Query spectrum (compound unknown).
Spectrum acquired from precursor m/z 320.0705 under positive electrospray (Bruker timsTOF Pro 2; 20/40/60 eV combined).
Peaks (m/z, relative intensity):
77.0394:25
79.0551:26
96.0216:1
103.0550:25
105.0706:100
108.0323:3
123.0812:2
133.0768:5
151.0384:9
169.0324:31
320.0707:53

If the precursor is [M+H]+, then M = 320.0705 - 1.0073 = 319.0632 Da.
Accurate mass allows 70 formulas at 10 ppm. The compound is C14H13N3O4S (+1.7 ppm, 10 rings plus double bonds).
MS2 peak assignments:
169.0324 C8H9O2S+, loss of C6H5N3O2
105.0706 C8H9+, loss of C6H5N3O4S
103.0550 C8H7+, loss of C6H7N3O4S
79.0551 C6H7+, loss of C8H7N3O4S
77.0394 C6H5+, loss of C8H9N3O4S; phenyl
Substructure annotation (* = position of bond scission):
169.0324 *S(=O)(=O)c1cccc(CC)c1
105.0706 *c1cccc(CC)c1
103.0550 *c1cccc(CC)c1
79.0551 *c1cccc(*)c1
The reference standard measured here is 3-ethyl-N-[5-(furan-2-yl)-1,3,4-oxadiazol-2-yl]benzene-1-sulfonamide, C14H13N3O4S, CCc1cccc(S(=O)(=O)Nc2nnc(-c3ccco3)o2)c1.
